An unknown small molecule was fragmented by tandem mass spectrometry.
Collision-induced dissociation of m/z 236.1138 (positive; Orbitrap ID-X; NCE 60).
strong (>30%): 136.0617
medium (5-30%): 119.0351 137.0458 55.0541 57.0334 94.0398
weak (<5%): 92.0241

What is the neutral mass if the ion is [M+H]+? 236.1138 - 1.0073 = 235.1065 Da.
4 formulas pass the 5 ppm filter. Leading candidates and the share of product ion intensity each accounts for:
C10H21NOS2 +0.3 ppm, 13%
C10H13N5O2 -1.7 ppm, 100%
C5H13F4N5O +3.8 ppm, 0%
C9H17NO6 +4.0 ppm, 8%
Flag: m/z 136.0617 has no C10H21NOS2-derived formula; C10H13N5O2 gives C5H6N5+.
On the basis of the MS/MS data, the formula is C10H13N5O2 (-1.7 ppm; 7 rings and double bonds).
Breaking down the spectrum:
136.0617 C5H6N5+, loss of C5H8O2; protonated adenine
119.0351 C5H3N4+, loss of C5H11NO2
57.0334 C3H5O+, loss of C7H9N5O
55.0541 C4H7+, loss of C6H7N5O2
Fragment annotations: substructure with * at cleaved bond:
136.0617 *n1cnc2c(N)ncnc21
119.0351 *c1ncnc2c1ncn2*
57.0334 *CC(*)CO
The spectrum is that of 2',3'-Dideoxyadenosine, C10H13N5O2, SMILES Nc1ncnc2c1ncn2C1CCC(CO)O1.
To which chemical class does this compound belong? Purine nucleosides / Purine 2,3-dideoxyribonucleosides
